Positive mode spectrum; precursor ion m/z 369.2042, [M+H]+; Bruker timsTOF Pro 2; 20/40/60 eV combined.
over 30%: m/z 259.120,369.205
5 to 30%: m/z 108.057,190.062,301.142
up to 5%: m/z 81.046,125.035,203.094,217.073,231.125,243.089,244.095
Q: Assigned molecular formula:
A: C19H24N6O2
Q: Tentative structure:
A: CC(C)c1nnc2ccc(NC(=O)CCc3nc(C4CCCC4)no3)cn12
